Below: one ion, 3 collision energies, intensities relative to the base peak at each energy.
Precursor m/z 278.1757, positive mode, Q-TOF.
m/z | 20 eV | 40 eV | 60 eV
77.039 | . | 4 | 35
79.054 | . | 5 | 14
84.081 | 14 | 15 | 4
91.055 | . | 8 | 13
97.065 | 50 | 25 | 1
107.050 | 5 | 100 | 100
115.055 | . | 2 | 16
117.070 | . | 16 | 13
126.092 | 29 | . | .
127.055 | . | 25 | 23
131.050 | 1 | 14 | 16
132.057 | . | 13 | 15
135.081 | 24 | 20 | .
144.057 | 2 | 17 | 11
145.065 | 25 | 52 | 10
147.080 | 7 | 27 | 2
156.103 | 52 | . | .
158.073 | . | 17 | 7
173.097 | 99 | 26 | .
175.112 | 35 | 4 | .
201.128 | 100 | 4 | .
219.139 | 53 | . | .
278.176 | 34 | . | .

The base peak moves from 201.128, C14H17O+, at the lowest energy to 107.050, C7H7O+, at the highest.
adduct	[M+H]+
formula	C16H23NO3
smiles	CCOc1ccc(C2(CNC(C)=O)CCOCC2)cc1
name	N-{[4-(4-ethoxyphenyl)oxan-4-yl]methyl}acetamide
